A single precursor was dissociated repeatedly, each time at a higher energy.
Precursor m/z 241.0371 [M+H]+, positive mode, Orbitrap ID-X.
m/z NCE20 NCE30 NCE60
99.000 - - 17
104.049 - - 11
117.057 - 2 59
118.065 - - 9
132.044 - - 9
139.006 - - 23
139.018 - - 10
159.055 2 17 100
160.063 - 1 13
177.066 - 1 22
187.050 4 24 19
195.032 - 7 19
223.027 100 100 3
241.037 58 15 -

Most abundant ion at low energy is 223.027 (C10H8ClN2O2+); at high energy it is 159.055 (C9H7N2O+).
Formula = C10H9ClN2O3
Smiles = O=C(O)c1ccc(Cl)c(N2CCNC2=O)c1
Name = 4-chloro-3-(2-oxoimidazolidin-1-yl)benzoic acid
